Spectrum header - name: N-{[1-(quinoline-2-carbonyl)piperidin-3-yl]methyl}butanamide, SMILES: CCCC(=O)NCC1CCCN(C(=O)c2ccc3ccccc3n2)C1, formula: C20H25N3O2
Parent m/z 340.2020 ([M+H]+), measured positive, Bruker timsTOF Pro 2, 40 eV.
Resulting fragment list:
- large (>30%): 128.0503,253.1358,270.1614
- medium (5-30%): 96.0819,98.0975,156.0451,158.0610,185.0720,252.1507
- small (<5%): 130.0659,146.0612,169.0770,171.0925,173.0718,241.1343
Ion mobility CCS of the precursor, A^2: 179.5
